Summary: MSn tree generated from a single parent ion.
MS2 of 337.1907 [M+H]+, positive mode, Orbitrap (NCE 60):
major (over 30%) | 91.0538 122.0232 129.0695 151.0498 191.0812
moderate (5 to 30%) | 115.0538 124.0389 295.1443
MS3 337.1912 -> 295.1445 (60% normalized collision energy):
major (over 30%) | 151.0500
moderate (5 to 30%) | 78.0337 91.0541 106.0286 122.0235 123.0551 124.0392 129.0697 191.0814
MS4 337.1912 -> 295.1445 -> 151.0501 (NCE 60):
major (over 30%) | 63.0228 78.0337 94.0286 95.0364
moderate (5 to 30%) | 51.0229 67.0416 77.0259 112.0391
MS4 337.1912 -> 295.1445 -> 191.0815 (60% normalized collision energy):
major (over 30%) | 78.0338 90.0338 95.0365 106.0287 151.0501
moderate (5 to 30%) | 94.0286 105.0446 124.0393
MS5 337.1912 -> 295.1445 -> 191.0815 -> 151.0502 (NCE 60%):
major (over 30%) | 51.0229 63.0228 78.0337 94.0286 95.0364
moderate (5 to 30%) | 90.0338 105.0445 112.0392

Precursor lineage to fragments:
C21H25N2O2+ -(C3H6)-> C18H19N2O2+ -(C11H12)-> C7H7N2O2+
C21H25N2O2+ -(C3H6)-> C18H19N2O2+ -(C8H8)-> C10H11N2O2+ -(C3H4)-> C7H7N2O2+
Q: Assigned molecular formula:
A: C21H24N2O2
Q: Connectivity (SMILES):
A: CC(C)Oc1ccc(C(=O)N2CC3(CC(c4ccccc4)C3)C2)cn1
Q: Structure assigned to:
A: 6-phenyl-2-[6-(propan-2-yloxy)pyridine-3-carbonyl]-2-azaspiro[3.3]heptane
